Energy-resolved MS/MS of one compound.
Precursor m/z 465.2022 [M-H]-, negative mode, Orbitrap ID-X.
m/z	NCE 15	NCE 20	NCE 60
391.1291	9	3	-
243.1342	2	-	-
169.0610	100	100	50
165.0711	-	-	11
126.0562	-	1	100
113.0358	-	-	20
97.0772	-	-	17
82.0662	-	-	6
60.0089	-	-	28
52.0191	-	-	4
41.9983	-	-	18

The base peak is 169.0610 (C7H9N2O3-) when the collision energy is low and 126.0562 (C6H8NO2-) when it is high.
formula: C26H30N2O6
smiles: OC(=O)C1(NC(=O)OC(C)(C)C)CCN(C(=O)OCC2c3ccccc3-c3ccccc32)CC1
